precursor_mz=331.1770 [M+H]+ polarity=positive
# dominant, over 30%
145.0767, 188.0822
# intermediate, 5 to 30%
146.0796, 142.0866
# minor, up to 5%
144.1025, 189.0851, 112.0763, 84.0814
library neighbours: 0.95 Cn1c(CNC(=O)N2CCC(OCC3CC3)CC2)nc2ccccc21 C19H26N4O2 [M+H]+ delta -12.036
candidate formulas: C10H22N10OS (-0.5 ppm), C11H28Cl2N6O (-1.3 ppm), C17H22N4O3 (+1.6 ppm), C13H18N10O (+9.7 ppm); 39 CHNOPSFCl formulas within 10 ppm
formula: C17H22N4O3
precursor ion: C17H23N4O3+
fragments: 188.0822 C10H10N3O+; 145.0767 C9H9N2+; 144.1025 C7H14NO2+; 142.0866 C7H12NO2+
smiles: c1ccc2nc(CNC(=O)N3CCCC(C(=O)OC)C3)n(C)c2c1
instrument: Bruker timsTOF Pro 2
collision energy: 40 eV
ccs: 176.8
